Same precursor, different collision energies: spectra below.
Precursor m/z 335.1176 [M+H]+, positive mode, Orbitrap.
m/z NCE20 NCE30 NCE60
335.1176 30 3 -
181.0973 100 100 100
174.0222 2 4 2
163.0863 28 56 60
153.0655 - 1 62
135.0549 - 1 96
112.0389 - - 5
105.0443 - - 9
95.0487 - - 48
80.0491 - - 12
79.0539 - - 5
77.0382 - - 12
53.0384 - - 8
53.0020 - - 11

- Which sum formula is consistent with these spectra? C15H18N4O3S
- What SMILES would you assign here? CCn1nc(C(=O)Nc2ccnc(S(C)(=O)=O)c2)cc1C1CC1
